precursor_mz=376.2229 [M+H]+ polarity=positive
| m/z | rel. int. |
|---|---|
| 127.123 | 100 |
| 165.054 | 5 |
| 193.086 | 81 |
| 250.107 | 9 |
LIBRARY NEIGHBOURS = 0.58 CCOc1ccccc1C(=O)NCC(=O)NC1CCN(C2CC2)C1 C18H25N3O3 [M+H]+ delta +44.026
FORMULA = C20H29N3O4
GROUPS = amide; tertiary amine; benzene ring; piperazine; pyrrolidine
SMILES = CCOc1ccc(C(=O)NCC(=O)N2CCN3CCCC3C2)cc1OCC
INSTRUMENT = Orbitrap ID-X
COLLISION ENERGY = 30% (normalized)
